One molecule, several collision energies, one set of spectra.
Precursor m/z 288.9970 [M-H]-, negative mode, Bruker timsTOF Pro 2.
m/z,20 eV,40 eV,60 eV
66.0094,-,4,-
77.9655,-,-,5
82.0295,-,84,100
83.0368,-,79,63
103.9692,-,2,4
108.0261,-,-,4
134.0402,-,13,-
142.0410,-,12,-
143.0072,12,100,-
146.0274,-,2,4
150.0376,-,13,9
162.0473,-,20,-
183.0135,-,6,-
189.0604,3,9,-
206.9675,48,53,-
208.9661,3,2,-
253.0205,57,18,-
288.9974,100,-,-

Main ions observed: 253.0205 C9H6FN4O2S-; 143.0072 C7H5ClF-; 83.0368 C2H3N4-. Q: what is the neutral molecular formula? C9H8ClFN4O2S. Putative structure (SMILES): Cc1cc(S(=O)(=O)Nc2nnc[nH]2)c(Cl)cc1F.
